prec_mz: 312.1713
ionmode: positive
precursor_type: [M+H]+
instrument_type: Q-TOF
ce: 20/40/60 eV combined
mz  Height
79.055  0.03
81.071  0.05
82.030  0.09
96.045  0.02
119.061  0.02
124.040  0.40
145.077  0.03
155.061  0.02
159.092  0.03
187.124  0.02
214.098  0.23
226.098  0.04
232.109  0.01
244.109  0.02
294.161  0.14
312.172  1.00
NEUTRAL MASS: 311.1634
PRECURSOR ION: C18H22N3O2+
FRAGMENTS: 294.161 C18H20N3O+, 214.098 C12H12N3O+, 124.040 C6H6NO2+
NEUTRAL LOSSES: H2O (water) to 294.161
FORMULA: C18H21N3O2
RDBE: 10
GROUPS: amide, aniline nitrogen, benzene ring, piperidine, pyrrolidine
SMILES: Cc1nc(C(=O)Nc2ccccc2N2CC3CCC2C3)c(C)o1
